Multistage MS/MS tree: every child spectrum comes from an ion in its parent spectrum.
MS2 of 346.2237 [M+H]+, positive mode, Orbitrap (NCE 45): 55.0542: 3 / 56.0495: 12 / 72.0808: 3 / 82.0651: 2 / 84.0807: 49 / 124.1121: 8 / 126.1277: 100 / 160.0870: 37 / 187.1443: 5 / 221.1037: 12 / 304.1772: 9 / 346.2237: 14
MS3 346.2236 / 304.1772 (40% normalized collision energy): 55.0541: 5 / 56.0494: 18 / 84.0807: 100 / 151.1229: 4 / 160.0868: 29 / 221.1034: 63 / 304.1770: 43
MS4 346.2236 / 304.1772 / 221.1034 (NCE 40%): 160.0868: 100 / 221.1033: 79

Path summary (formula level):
C18H28N5O2+, minus C3H6 gives C15H22N5O2+, minus C5H9N gives C10H13N4O2+
- Which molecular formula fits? C18H27N5O2
- Report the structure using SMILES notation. Cc1cc(N2CC3OC(=O)N(C4CCN(C(C)C)CC4)C3C2)ncn1
